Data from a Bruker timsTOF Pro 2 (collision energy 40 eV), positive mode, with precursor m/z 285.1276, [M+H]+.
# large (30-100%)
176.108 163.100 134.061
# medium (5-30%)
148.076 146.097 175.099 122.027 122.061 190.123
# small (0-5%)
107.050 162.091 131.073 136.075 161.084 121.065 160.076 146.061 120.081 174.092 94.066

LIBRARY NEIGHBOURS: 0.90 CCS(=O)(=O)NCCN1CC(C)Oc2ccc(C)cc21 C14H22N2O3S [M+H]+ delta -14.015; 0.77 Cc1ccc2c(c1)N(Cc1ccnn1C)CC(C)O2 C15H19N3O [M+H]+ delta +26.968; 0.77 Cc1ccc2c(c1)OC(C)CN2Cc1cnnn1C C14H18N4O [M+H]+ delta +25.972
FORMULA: C13H20N2O3S
SMILES: Cc1ccc2c(c1)OC(C)CN2CCNS(C)(=O)=O
NAME: N-[2-(2,7-dimethyl-3,4-dihydro-2H-1,4-benzoxazin-4-yl)ethyl]methanesulfonamide
